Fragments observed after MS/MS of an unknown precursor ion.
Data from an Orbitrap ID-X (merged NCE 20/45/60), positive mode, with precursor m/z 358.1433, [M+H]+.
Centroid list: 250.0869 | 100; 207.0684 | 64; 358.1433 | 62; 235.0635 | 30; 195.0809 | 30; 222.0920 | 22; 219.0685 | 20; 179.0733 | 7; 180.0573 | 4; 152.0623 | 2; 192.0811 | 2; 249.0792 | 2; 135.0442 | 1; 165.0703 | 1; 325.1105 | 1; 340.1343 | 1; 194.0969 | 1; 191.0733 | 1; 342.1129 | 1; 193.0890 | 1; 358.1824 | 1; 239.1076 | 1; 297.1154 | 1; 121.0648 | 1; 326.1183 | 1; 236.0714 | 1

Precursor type [M+H]+; M(neutral) = 358.1433 - 1.0073 = 357.1360 Da.
Candidates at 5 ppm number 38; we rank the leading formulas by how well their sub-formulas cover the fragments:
C13H17F2N7O3 -0.2 ppm, 100%
C23H19NO3 -1.3 ppm, 100%
C18H20ClN5O +1.1 ppm, 99%
Tie-break: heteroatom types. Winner C23H19NO3 (-1.3 ppm, RDBE 15); runner-up C13H17F2N7O3 needs more element kinds.
Fragment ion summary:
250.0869 C16H12NO2+, loss of C7H8O
235.0635 C15H9NO2+, loss of C8H11O
222.0920 C15H12NO+, loss of C8H8O2
219.0685 C15H9NO+, loss of C8H11O2
207.0684 C14H9NO+, loss of C9H11O2
195.0809 C14H11O+, loss of C9H9NO2
The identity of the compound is COc1ccc(C(=C2C(=O)Nc3ccccc32)c2ccc(OC)cc2)cc1, formula C23H19NO3.
